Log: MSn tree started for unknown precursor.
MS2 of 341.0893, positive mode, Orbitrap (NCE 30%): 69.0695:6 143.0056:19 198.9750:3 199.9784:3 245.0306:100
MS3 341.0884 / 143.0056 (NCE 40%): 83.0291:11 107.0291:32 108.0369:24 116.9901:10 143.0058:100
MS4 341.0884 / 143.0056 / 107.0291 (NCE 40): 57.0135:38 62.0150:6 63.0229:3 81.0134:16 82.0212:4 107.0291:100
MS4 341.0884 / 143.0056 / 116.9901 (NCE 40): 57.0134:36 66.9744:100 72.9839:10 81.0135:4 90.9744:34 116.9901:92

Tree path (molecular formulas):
C16H19ClFN2OS+, minus C9H14N2OS gives C7H5ClF+, minus ClH gives C7H4F+
C16H19ClFN2OS+, minus C9H14N2OS gives C7H5ClF+, minus C2H2 gives C5H3ClF+
Q: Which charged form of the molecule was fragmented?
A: [M+H]+
Q: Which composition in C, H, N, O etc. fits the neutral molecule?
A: C16H18ClFN2OS
Q: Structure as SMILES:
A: O=C(C1CCCC1)N1CCN=C1SCc1c(F)cccc1Cl
